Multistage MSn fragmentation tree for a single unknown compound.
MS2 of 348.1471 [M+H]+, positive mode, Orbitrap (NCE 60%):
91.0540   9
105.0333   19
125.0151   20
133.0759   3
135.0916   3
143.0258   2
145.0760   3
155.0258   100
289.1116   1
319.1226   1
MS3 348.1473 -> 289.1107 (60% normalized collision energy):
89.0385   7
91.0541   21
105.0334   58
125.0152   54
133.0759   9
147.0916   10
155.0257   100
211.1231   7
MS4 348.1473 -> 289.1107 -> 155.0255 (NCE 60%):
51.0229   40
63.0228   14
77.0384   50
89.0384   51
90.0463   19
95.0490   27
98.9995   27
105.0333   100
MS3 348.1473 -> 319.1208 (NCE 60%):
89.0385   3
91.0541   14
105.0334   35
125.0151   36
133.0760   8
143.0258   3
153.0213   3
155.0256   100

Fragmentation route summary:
C18H23ClN3O2+ -(C2H5NO)-> C16H18ClN2O+ -(C8H10N2)-> C8H8ClO+
C18H23ClN3O2+ -(CH3N)-> C17H20ClN2O2+
Formula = C18H22ClN3O2
Smiles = COc1cccc(Cn2cnc3c2CCNC32CCOCC2)c1Cl
